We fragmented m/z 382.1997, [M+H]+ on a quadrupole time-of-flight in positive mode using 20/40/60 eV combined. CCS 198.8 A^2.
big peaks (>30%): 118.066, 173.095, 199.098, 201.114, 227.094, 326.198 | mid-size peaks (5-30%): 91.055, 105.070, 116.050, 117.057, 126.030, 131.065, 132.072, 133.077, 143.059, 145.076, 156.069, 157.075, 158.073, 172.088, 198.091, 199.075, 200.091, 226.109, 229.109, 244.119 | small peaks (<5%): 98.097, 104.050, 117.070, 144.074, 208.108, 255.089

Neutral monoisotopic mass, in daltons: 381.1913
Proposed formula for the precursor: C19H24N7O2+
Which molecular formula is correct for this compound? C19H23N7O2
Double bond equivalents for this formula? 12
What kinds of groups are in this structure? amide; benzene ring
Give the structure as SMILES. Cc1ccc(-c2nnn(Cc3nc(CC(=O)NC4CCCCC4)no3)n2)cc1
Name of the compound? N-cyclohexyl-2-(5-{[5-(4-methylphenyl)-2H-1,2,3,4-tetrazol-2-yl]methyl}-1,2,4-oxadiazol-3-yl)acetamide
